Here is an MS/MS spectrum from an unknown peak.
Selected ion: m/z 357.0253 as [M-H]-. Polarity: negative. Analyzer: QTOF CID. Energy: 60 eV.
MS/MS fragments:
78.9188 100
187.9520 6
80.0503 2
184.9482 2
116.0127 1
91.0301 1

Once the [M-H]- adduct is accounted for, M = 357.0253 + 1.0073 = 358.0326 Da.
Elemental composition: C14H16BrFN2O3, -0.7 ppm, RDBE 7.
Identify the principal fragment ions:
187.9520 C6H4BrFN-, loss of C8H11NO3
78.9188 Br-, loss of C14H15FN2O3; bromide
Fragment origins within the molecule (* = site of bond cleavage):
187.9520 *Nc1ccc(Br)cc1F
Taken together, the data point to CC1(C(=O)O)CCCN1CC(=O)Nc1ccc(Br)cc1F (C14H16BrFN2O3).
